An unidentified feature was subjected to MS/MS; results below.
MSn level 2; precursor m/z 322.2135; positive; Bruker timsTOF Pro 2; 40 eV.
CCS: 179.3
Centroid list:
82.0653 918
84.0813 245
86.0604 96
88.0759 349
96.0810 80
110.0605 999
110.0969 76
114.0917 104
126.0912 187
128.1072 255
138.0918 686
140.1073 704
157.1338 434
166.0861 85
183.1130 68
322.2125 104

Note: [M+H]+ assumed; M = 322.2135 - 1.0073 = 321.2062 Da.
With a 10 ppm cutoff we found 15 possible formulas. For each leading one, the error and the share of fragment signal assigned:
C10H27N9OS +0.9 ppm, 100%
C17H27N3O3 +3.1 ppm, 100%
C12H25F2N7O -8.2 ppm, 100%
Parsimony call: C17H27N3O3 (+3.1 ppm, RDBE 6) beats C10H27N9OS, which covers the fragments equally but needs more heteroatom kinds.
How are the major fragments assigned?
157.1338 C8H17N2O+, loss of C9H11NO2
140.1073 C8H14NO+, loss of C9H14N2O2
138.0918 C8H12NO+, loss of C9H16N2O2
128.1072 C7H14NO+, loss of C10H14N2O2
126.0912 C7H12NO+, loss of C10H16N2O2
110.0605 C6H8NO+, loss of C11H20N2O2
88.0759 C4H10NO+, loss of C13H18N2O2
84.0813 C5H10N+, loss of C12H18N2O3; tetrahydropyridinium (piperidine type)
82.0653 C5H8N+, loss of C12H20N2O3
Matched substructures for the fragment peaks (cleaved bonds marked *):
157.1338 *N1CCC2OCCN(C)C2C1
140.1073 *Cc1c(CC)noc1CC
138.0918 *Cc1c(CC)noc1CC
126.0912 *c1c(CC)noc1CC
Pretty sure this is 2-(3,5-diethyl-1,2-oxazol-4-yl)-1-{4-methyl-octahydro-2H-pyrido[4,3-b][1,4]oxazin-6-yl}ethan-1-one, C17H27N3O3, SMILES CCc1noc(CC)c1CC(=O)N1CCC2OCCN(C)C2C1.
Stereo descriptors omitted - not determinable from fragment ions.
